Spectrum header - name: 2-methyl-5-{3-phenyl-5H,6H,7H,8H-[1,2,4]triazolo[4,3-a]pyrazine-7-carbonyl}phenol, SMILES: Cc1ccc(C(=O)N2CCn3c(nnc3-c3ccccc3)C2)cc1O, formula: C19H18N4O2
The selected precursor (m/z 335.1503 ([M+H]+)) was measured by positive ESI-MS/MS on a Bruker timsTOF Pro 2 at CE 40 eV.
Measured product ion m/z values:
major, above 30% of base peak | 135.045 [C8H7O2+]
moderate, 5-30% | 77.039 [C6H5+] / 79.054 [C6H7+] / 107.050 [C7H7O+]
minor, below 5% | 335.151 [C19H19N4O2+]
CCS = 185.8
